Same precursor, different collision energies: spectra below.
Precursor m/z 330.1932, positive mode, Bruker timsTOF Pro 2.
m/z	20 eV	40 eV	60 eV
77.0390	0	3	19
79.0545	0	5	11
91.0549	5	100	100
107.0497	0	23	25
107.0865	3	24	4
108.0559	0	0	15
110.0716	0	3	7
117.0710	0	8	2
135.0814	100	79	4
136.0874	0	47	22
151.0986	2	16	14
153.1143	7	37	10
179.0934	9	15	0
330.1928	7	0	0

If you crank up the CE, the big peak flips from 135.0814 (C9H11O+) to 91.0549 (C7H7+).
adduct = [M+H]+
fragments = 179.0934 C8H11N4O+, 153.1143 C7H13N4+, 151.0986 C7H11N4+, 136.0874 C7H10N3+, 135.0814 C9H11O+, 108.0559 C5H6N3+, 107.0865 C8H11+, 107.0497 C7H7O+
formula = C17H23N5O2
smiles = CCOc1ccccc1CNC(=O)N1CCC(c2nnc[nH]2)CC1
